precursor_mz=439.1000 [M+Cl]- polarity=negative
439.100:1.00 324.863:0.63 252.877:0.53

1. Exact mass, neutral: 404.1319
2. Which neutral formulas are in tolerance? C20H14F2N8 (-0.9 ppm), C14H22ClFN8OS (-1.0 ppm), C17H24O11 (-3.1 ppm); 84 CHNOPSFCl formulas within 5 ppm
3. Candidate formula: C17H24O11
4. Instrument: Orbitrap ID-X
5. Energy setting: stepped or merged NCE 20/30/60
